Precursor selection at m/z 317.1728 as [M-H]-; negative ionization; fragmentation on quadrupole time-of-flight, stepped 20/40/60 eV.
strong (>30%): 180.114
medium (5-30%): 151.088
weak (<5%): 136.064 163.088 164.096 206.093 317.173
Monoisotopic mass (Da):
318.1804
Precursor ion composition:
C15H21N6O2-
Fragment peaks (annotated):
206.093 C10H12N3O2-; 180.114 C9H14N3O-; 151.088 C8H11N2O-
Give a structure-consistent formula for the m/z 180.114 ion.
C9H14N3O-
Neutral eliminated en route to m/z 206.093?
C5H9N3
Which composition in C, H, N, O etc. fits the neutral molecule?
C15H22N6O2
Q: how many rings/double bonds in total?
8
Functional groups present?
urea; pyrazole
Structure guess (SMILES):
N(Cc1c(CC)c(CC)n[nH]c1=O)C(=O)NCc1ccnn1C
